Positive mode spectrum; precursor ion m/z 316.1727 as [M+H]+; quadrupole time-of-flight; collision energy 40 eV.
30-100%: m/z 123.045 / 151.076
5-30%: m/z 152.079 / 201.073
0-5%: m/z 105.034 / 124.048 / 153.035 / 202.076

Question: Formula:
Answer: C16H23F2NO3
Question: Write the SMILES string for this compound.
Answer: c1(CNC2CCC(CO)C2)ccc(OC(F)F)c(OCC)c1
Question: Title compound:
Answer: [(1R,3S)-3-({[4-(difluoromethoxy)-3-ethoxyphenyl]methyl}amino)cyclopentyl]methanol
